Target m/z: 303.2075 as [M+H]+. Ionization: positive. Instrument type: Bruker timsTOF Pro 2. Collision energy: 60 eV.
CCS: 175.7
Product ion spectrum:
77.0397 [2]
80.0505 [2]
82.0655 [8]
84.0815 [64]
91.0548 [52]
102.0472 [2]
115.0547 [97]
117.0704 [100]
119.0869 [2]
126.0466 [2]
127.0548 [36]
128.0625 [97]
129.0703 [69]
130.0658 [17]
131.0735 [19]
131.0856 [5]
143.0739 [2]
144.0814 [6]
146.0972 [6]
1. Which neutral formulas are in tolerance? C18H26N2O2 (+2.6 ppm), C8H24F2N8O2 (+4.0 ppm), C13H27ClN6 (+5.5 ppm), C11H23FN8O (+7.7 ppm); 11 CHNOPSFCl formulas within 10 ppm
2. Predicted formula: C18H26N2O2
3. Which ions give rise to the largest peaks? 129.0703 C10H9+, 128.0625 C10H8+, 117.0704 C9H9+, 115.0547 C9H7+, 84.0815 C5H10N+
4. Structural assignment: CCOC1CCCN(C(=O)Cc2cccc3c2CCNC3)C1
